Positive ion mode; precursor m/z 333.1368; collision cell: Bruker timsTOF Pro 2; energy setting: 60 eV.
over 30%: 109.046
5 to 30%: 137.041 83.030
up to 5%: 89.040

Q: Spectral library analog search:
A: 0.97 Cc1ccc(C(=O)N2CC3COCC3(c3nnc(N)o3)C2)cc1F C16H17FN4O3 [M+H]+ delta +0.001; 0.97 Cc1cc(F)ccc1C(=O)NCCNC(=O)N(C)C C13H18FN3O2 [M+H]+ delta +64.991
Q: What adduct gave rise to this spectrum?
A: [M+H]+
Q: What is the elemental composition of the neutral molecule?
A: C16H17FN4O3
Q: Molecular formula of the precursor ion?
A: C16H18FN4O3+
Q: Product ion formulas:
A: 137.041 C8H6FO+; 109.046 C7H6F+
Q: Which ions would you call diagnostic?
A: 109.046 = fluorobenzyl
Q: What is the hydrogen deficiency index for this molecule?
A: 10
Q: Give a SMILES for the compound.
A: Cc1c(F)cccc1C(=O)N1CC2COCC2(c2nnc(N)o2)C1
